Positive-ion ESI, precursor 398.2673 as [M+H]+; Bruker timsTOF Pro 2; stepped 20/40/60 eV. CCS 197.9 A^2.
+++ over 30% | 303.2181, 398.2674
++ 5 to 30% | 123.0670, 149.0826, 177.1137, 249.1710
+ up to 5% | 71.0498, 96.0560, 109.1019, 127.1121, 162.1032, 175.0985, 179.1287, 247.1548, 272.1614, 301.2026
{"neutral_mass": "397.2590", "formula": "C21H31N7O", "rdbe": "10", "groups": "aniline nitrogen; piperidine; pyrimidine", "smiles": "CC(C)C1OCCCC1Nc1ccnc(N2CCC(Nc3cccnn3)CC2)n1"}
